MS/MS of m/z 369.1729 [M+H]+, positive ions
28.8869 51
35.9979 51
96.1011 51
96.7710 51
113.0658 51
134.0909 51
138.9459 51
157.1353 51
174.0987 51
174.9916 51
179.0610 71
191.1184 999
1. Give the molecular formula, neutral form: C20H21FN4O2
2. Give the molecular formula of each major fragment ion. 191.1184 C11H15N2O+, 179.0610 C9H8FN2O+
3. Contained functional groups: amide; aniline nitrogen; benzene ring; aryl fluoride
4. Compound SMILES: CNC(=O)Cc1ccc(NC(C)c2nc(-c3ccc(C)c(F)c3)no2)cc1
5. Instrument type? Bruker timsTOF Pro 2
6. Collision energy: 20 eV
7. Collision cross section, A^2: 210.4
